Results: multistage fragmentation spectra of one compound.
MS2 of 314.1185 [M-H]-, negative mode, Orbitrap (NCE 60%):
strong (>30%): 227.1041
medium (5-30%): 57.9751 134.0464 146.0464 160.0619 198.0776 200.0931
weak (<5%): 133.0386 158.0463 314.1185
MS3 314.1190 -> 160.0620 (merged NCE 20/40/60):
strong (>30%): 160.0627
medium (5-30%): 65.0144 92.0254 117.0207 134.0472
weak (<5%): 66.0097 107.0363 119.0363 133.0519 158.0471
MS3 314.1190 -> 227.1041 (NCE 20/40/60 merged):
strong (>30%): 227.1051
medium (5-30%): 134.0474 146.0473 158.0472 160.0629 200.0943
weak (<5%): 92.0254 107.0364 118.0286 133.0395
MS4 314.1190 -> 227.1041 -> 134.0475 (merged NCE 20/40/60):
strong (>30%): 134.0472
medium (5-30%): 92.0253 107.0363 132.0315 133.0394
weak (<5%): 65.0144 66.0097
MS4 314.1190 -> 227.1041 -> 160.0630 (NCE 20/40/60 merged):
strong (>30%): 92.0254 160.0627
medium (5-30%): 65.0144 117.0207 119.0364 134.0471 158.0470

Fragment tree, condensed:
C14H16N7S- -(C7H10N2S)-> C7H6N5-
Neutral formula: C14H17N7S. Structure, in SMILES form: c1(CC)nnc(C2CCN(c3ncnc4nc[nH]c34)CC2)s1.
